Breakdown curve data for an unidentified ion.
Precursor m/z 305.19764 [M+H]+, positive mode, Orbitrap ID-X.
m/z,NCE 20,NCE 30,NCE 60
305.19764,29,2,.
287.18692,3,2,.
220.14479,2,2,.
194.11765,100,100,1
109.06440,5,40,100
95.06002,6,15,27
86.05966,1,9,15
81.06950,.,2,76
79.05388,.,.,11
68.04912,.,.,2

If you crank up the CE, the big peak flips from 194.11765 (C11H16NO2+) to 109.06440 (C7H9O+).
Fragments	194.11765 C11H16NO2+; 109.06440 C7H9O+; 95.06002 C5H7N2+; 86.05966 C4H8NO+; 81.06950 C6H9+; 79.05388 C6H7+
Formula	C16H24N4O2
Smiles	Cn1cnc(CNC(=O)C2CCCCC2N2CCCC2=O)c1
